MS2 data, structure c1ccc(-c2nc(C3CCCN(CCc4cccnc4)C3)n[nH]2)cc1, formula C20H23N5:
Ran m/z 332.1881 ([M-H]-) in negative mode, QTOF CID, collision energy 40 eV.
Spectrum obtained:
m/z	rel. int.
227.1309	100.0
158.0732	8.9
170.0715	7.1
212.1206	3.5
157.0634	2.0
Ion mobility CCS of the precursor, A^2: 183.5
